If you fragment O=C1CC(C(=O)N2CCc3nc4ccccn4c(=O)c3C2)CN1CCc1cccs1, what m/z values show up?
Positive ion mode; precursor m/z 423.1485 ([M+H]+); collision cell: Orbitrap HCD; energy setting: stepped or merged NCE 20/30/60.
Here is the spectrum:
Abundant [>30%]	423.148,313.129,284.103,185.071,157.076,111.026
Less abundant [5-30%]	325.129,296.103,256.108,230.092,202.097,200.082,187.087,173.071,140.053,123.026
